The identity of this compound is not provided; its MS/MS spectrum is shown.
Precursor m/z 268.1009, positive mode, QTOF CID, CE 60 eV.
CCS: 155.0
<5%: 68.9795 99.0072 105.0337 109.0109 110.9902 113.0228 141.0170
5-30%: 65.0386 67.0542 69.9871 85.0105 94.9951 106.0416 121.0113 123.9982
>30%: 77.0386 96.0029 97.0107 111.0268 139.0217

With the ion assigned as [M+H-NH3]+, the free molecule has mass 268.1009 + 16.0193 = 284.1202.
Note: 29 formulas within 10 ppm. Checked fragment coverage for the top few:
C13H20N2O3S +2.5 ppm, 94%
C8H21ClN6OS +5.5 ppm, 57%
C7H21N6O2PS +6.1 ppm, 93%
C11H17FN6S -6.2 ppm, 72%
Tie-break: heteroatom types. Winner C13H20N2O3S (+2.5 ppm, RDBE 5); runner-up C7H21N6O2PS needs more element kinds.
Fragment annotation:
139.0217 C7H7OS+, loss of C6H11NO2
123.9982 C6H4OS+, loss of C7H14NO2
121.0113 C7H5S+, loss of C6H13NO3
111.0268 C6H7S+, loss of C7H11NO3
109.0109 C6H5S+, loss of C7H13NO3
97.0107 C5H5S+, loss of C8H13NO3
96.0029 C5H4S+, loss of C8H14NO3
94.9951 C5H3S+, loss of C8H15NO3
85.0105 C4H5S+, loss of C9H13NO3
Output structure O(C)CCN(C(=O)c1sccc1CC)C(C)C(N)=O, formula C13H20N2O3S.
